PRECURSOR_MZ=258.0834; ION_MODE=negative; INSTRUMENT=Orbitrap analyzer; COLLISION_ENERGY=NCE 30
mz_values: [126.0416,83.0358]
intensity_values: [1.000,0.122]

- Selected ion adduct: [M-H]-
- Neutral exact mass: 259.0917
- Molecular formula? C8H13N5O5
- Which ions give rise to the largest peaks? 126.0416 C3H4N5O-, 83.0358 C2H3N4-
- What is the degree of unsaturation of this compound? 5
- Groups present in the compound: alcohol
- What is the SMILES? OC1C(O)C(CO)OC1n1c(N)nc(N)nc1=O
- Name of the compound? 6-Amino-5-azacytidine
